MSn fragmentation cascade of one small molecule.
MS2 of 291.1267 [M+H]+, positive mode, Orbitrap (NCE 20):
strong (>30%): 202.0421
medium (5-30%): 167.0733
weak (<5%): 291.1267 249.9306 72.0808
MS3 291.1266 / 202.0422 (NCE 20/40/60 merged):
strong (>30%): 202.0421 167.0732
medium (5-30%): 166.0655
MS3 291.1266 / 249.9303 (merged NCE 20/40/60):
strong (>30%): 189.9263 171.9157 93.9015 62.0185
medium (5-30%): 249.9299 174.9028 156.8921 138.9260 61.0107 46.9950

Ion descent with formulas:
C16H20ClN2O+, minus C4H11NO gives C12H9ClN+
{"formula": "C16H19ClN2O", "class": "Benzene and substituted derivatives / Benzylethers", "name": "carbinoxamine", "smiles": "CN(C)CCOC(c1ccc(Cl)cc1)c1ccccn1"}
